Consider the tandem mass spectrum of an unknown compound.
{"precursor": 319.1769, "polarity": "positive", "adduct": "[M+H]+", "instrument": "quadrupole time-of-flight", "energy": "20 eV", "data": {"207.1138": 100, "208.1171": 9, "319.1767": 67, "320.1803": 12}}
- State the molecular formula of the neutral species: C16H22N4O3
- Structure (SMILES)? CCn1ccnc1C1OCCCC1C(=O)N(C)Cc1ccon1
